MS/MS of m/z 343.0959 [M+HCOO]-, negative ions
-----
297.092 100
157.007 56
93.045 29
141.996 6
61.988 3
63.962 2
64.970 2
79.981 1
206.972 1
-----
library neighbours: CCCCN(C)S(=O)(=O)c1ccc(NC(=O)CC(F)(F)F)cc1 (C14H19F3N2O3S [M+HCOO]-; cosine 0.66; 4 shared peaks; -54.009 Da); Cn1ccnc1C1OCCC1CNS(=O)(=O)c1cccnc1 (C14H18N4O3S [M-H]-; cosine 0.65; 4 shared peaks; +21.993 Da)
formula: C13H18N2O4S
smiles: O=C(O)C1CCC(CNS(=O)(=O)c2cccnc2)CC1
name: (1r,4r)-4-[(pyridine-3-sulfonamido)methyl]cyclohexane-1-carboxylic acid
instrument: Orbitrap ID-X
collision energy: merged NCE 15/20/60
